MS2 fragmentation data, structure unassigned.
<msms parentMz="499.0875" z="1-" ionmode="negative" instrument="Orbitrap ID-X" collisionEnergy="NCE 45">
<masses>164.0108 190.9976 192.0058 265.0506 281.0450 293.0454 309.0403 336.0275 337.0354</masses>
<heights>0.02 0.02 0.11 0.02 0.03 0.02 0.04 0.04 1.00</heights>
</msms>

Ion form [M-H]-; neutral M computed as 499.0875 + 1.0073 = 500.0948.
Even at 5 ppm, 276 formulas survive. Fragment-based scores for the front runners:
C18H21FN6O6S2 -0.1 ppm, 100%
C29H13F5N2O -0.1 ppm, 97%
C14H17F5N10OS2 -0.1 ppm, 98%
C21H18ClFN8O2S +0.4 ppm, 100%
C24H20O12 -1.4 ppm, 100%
Tie-break: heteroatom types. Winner C24H20O12 (-1.4 ppm, RDBE 15); runner-up C18H21FN6O6S2 needs more element kinds.
Interpretation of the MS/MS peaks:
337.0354 C18H9O7-, loss of an anhydrohexose (C6H10O5)
336.0275 C18H8O7-, loss of C6H11O5
309.0403 C17H9O6-, loss of C7H10O6
192.0058 C9H4O5-, loss of C15H15O7
Substructure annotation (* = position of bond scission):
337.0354 *Oc1cc2oc(=O)c(Oc3ccc4ccc(=O)oc4c3)cc2cc1O
336.0275 *Oc1cc2oc(=O)c(Oc3ccc4ccc(=O)oc4c3)cc2cc1O
192.0058 *Oc1cc2oc(=O)c(O*)cc2cc1O
Assign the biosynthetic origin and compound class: Shikimates and Phenylpropanoids > Coumarins > Simple coumarins
Matched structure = demethyldaphnoretin-7-O-glucoside, C24H20O12, O=c1ccc2ccc(Oc3cc4cc(O)c(OC5OC(CO)C(O)C(O)C5O)cc4oc3=O)cc2o1
